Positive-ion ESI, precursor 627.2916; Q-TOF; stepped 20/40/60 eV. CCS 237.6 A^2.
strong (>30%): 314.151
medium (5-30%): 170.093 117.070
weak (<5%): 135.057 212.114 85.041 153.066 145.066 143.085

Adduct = [2M+H]+
Formula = C17H19N3O3
Fragments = 314.151 C17H20N3O3+; 170.093 C7H12N3O2+; 117.070 C9H9+
Smiles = O=C(NC1COCC1Oc1cn[nH]c1)C1Cc2ccccc2C1
